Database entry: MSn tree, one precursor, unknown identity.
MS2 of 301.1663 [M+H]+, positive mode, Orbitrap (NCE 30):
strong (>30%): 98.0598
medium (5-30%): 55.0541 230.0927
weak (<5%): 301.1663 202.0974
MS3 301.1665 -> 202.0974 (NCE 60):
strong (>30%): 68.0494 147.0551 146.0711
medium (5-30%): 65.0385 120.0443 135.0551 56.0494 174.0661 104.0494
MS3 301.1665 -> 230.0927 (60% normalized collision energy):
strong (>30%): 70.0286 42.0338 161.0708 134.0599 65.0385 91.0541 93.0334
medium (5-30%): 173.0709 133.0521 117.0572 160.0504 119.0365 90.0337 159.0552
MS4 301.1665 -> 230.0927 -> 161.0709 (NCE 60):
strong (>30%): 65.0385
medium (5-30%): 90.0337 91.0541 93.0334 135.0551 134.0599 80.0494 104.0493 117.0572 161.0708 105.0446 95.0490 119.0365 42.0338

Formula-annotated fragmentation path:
C16H21N4O2+ -(C5H9NO)-> C11H12N3O+
C16H21N4O2+ -(C4H9N)-> C12H12N3O2+ -(C3H3NO)-> C9H9N2O+
formula: C16H20N4O2
smiles: O=C(N1CCCC1)N1CCN(c2nc3ccccc3o2)CC1
